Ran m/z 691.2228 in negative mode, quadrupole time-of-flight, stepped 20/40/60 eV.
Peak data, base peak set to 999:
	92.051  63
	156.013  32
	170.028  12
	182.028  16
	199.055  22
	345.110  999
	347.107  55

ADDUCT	[2M-H]-
FORMULA	C15H20F2N2O3S
GROUPS	amide, aniline nitrogen, sulfonamide, benzene ring
NAME	4,4-difluoro-N-[2-(phenylsulfamoyl)ethyl]cyclohexane-1-carboxamide
SMILES	O=C(NCCS(=O)(=O)Nc1ccccc1)C1CCC(F)(F)CC1
